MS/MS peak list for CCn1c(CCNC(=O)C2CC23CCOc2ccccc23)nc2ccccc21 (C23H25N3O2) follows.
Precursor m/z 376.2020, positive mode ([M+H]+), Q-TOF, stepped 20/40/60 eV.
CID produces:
# Major (over 30%)
173.1079 [C11H13N2+], 376.2028 [C23H26N3O2+]
# Moderate (5 to 30%)
141.0702 [C11H9+], 144.0573, 145.0756 [C9H9N2+], 161.1077 [C10H13N2+], 187.0757 [C12H11O2+], 190.1344 [C11H16N3+]
